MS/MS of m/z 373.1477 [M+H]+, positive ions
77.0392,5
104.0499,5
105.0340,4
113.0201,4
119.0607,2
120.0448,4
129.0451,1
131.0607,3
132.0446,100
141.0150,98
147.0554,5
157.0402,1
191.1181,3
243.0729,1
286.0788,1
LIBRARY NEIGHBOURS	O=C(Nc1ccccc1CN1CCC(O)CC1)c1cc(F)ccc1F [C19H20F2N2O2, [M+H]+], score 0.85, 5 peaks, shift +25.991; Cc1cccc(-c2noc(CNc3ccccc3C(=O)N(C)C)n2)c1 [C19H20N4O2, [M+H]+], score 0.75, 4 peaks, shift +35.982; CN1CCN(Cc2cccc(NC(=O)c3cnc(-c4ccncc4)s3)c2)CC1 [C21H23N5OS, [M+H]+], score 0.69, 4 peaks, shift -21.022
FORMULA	C19H18F2N4O2
FRAGMENTS	147.0554 C8H7N2O+; 132.0446 C8H6NO+; 120.0448 C7H6NO+; 105.0340 C7H5O+; 104.0499 C7H6N+
SMILES	CC(C)NC(=O)c1ccccc1NCc1noc(-c2ccc(F)cc2F)n1
INSTRUMENT	Bruker timsTOF Pro 2
COLLISION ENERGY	40 eV
CCS	188.8
